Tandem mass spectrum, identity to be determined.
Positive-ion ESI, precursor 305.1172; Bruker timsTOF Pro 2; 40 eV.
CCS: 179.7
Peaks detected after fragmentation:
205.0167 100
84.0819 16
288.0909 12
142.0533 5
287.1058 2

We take [M+H]+, so the intact neutral weighs 305.1172 - 1.0073 = 304.1099 Da.
Elemental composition C15H17ClN4O (+2.7 ppm, RDBE 9), picked from 51 formulas within 10 ppm.
Given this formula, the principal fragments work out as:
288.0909 C15H15ClN3O+, loss of ammonia (H3N)
205.0167 C10H6ClN2O+, loss of C5H12N2
142.0533 C9H6N2+, loss of C6H12ClN2O
84.0819 C5H10N+, loss of C10H8ClN3O
Cleaved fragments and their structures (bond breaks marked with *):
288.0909 *CC1CCCN1C(=O)c1ccn(-c2cccc(Cl)c2)n1
205.0167 *C(=O)c1ccn(-c2cccc(Cl)c2)n1
142.0533 *c1cccc(-n2ccc(*)n2)c1
Best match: c1(C(=O)N2CCCC2CN)ccn(-c2cccc(Cl)c2)n1 [C15H17ClN4O]
